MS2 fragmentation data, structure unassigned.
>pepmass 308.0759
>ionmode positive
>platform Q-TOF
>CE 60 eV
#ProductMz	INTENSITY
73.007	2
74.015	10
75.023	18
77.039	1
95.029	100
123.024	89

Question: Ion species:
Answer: [M+H]+
Question: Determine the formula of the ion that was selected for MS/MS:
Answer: C15H15FNO3S+
Question: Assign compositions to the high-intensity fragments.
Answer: 123.024 C7H4FO+; 95.029 C6H4F+; 75.023 C6H3+; 74.015 C6H2+
Question: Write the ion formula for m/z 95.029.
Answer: C6H4F+
Question: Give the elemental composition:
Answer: C15H14FNO3S
Question: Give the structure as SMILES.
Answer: O=C(NCCS(=O)(=O)c1ccccc1)c1ccccc1F
